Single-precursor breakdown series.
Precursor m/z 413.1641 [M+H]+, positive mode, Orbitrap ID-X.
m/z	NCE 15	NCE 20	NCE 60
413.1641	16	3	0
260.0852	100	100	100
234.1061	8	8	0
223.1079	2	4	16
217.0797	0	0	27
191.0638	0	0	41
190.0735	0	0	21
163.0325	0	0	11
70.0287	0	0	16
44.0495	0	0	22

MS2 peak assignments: 260.0852 C13H14N3OS+; 223.1079 C11H15N2O3+; 217.0797 C12H13N2S+; 191.0638 C10H11N2S+; 190.0735 C10H10N2O2+; 163.0325 C8H7N2S+; 70.0287 C3H4NO+; 44.0495 C2H6N+. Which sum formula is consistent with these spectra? C21H24N4O3S. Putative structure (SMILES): O(C)c1c(NC(=O)NCCn2nc(-c3ccsc3)cc2C2CC2)cccc1OC.
